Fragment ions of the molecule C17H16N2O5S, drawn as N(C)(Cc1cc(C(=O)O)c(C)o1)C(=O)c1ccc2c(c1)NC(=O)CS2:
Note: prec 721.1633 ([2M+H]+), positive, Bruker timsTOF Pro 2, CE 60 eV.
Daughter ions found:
Mass,height [%]
121.029,10
138.039,3
139.039,100
192.013,72
223.054,15
